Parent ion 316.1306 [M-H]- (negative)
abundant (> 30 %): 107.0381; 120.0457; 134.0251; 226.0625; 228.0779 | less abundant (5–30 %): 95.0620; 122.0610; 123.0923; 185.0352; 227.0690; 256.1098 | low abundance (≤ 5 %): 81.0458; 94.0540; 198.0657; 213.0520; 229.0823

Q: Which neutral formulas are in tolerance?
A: C16H25ClFNS (-0.5 ppm), C16H19N3O4 (+1.0 ppm), C19H18F3N (-4.0 ppm), C11H25FNO6P (-7.8 ppm), C12H25ClFNO5 (-8.4 ppm); 41 CHNOPSFCl formulas within 10 ppm
Q: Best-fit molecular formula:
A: C16H19N3O4
Q: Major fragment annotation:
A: 228.0779 C12H10N3O2-, 226.0625 C12H8N3O2-, 134.0251 C7H4NO2-, 120.0457 C7H6NO-, 107.0381 C6H5NO-
Q: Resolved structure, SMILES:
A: CCn1nc(C)c(C(=O)Nc2ccc(C(=O)O)c(OC)c2)c1C
Q: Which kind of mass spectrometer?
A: Bruker timsTOF Pro 2
Q: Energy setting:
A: 60 eV
Q: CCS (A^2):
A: 181.7
